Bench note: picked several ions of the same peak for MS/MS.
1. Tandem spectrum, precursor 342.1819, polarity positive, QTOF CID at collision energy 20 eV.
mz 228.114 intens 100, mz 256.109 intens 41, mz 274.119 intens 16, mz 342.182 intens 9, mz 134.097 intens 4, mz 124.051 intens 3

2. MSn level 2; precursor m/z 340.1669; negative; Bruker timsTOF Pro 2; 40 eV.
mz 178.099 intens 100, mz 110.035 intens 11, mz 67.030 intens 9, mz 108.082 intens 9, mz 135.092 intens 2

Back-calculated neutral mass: 341.1746 from 342.1819 as [M+H]+, 341.1742 from 340.1669 as [M-H]-.
{"formula": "C19H23N3O3", "fragments": "from the [M-H]- precursor, 178.099 C9H12N3O-; 110.035 C4H4N3O-; 67.030 C3H3N2-", "smiles": "CC(CNC(=O)c1ccnn1C1CCCC1)(C(=O)O)c1ccccc1"}
